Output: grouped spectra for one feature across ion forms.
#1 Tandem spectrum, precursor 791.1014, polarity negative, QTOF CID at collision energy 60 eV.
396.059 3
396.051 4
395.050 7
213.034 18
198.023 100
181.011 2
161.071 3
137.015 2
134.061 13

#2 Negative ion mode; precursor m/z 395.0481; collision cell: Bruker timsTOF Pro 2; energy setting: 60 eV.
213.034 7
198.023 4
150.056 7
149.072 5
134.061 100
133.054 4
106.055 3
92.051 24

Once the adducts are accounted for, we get 396.0543 from 791.1014 as [2M-H]-, 396.0554 from 395.0481 as [M-H]-.
Neutral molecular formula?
C17H17ClN2O5S
Assign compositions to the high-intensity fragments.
from the [2M-H]- precursor, 198.023 C8H8NO3S-, 134.061 C8H8NO-
Output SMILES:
CC(=O)Nc1ccc(S(=O)(=O)NC(Cc2ccc(Cl)cc2)C(=O)O)cc1
Identified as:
3-(4-chlorophenyl)-2-(4-acetamidobenzenesulfonamido)propanoic acid
